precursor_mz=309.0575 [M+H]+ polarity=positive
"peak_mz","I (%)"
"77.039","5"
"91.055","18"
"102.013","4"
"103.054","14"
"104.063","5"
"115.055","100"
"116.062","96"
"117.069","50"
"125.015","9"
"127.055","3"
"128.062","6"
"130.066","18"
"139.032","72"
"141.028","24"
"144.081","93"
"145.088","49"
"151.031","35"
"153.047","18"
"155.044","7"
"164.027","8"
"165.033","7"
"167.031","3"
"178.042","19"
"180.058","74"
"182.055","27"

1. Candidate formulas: C13H13ClN4OS (+1.2 ppm), C16H11F3OS (+6.3 ppm), C8H19ClFN2O3PS (-7.9 ppm), C13H10ClFN4O2 (+8.4 ppm); 82 CHNOPSFCl formulas within 10 ppm
2. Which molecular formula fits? C13H13ClN4OS
3. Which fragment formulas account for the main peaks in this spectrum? 180.058 C10H11ClN+; 144.081 C10H10N+; 139.032 C8H8Cl+; 116.062 C9H8+; 115.055 C9H7+
4. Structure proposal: O=C(CN1CCc2ccc(Cl)cc2C1)Nc1nncs1
5. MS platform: Bruker timsTOF Pro 2
6. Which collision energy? 60 eV
7. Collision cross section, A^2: 171.0
